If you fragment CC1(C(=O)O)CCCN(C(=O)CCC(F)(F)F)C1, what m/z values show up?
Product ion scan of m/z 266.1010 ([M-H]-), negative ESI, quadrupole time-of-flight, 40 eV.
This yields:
**Large [over 30%]** 142.087 [C7H12NO2-]
**Medium [5 to 30%]** 79.006 [C4HNO-]; 99.012 [C4H2FNO-]
**Small [up to 5%]** 100.020 [C4H3FNO-]; 134.062; 162.093 [C10H12NO-]; 182.099 [C10H13FNO-]
CCS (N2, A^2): 155.6
